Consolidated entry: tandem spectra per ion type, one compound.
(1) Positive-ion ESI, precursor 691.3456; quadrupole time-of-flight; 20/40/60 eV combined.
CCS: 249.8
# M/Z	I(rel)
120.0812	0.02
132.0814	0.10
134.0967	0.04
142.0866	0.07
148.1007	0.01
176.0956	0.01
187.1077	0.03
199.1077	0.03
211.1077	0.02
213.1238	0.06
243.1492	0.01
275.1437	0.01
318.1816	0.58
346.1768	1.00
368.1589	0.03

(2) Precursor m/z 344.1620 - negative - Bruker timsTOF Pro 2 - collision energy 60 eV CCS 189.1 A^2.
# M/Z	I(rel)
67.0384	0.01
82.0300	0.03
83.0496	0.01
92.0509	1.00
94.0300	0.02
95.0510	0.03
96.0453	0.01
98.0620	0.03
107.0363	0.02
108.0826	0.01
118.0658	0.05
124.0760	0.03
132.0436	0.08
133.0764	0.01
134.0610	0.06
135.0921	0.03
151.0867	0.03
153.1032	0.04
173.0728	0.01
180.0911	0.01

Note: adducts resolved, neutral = 345.1692 from 691.3456 as [2M+H]+; 345.1693 from 344.1620 as [M-H]-.
{"formula": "C18H23N3O4", "fragments": "from the [M-H]- precursor, 153.1032 C8H13N2O-; 134.0610 C8H8NO-; 132.0436 C8H6NO-; 118.0658 C8H8N-; 92.0509 C6H6N-", "smiles": "O=C(O)CN1CCCCC(N2CCN(c3ccccc3)C(=O)C2)C1=O"}
